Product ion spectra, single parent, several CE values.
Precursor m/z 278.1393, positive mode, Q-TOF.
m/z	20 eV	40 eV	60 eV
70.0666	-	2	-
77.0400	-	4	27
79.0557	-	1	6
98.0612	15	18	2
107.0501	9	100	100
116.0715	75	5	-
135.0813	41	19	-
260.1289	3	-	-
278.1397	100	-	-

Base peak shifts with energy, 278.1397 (C15H20NO4+) first, then 107.0501 (C7H7O+) at the top of the ramp.
Which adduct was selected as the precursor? [M+H]+
For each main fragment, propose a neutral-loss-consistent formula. 135.0813 C9H11O+, 116.0715 C5H10NO2+, 107.0501 C7H7O+, 98.0612 C5H8NO+, 77.0400 C6H5+
Neutral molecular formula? C15H19NO4
Resolved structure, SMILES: CCOc1ccc(CC(=O)N2CCC(C(=O)O)C2)cc1
